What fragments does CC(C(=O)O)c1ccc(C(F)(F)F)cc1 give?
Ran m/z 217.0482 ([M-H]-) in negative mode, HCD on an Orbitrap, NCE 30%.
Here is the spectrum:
    '145.0265' '100'
    '153.0515' '80'
    '173.0577' '31'
